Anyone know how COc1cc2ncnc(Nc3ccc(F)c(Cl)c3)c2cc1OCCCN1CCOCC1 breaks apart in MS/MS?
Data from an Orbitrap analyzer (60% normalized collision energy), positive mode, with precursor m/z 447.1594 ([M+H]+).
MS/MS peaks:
56.049 3
70.065 3
100.075 74
128.107 100
